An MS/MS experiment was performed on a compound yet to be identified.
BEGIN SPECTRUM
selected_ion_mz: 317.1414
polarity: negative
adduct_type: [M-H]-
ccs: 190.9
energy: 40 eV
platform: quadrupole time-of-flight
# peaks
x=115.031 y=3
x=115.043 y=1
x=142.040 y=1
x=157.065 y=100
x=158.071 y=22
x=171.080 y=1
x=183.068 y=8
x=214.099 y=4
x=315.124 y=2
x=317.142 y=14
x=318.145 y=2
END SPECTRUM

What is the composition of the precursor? C19H17N4O-
Assigned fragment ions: 183.068 C10H7N4-
Neutral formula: C19H18N4O
Rings/DBs: 13
Which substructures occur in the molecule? amide, benzene ring
Tentative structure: Cc1nnc(-c2ccc(C(=O)NC3(c4ccccc4)CC3)cc2)[nH]1
Any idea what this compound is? 4-(5-methyl-4H-1,2,4-triazol-3-yl)-N-(1-phenylcyclopropyl)benzamide
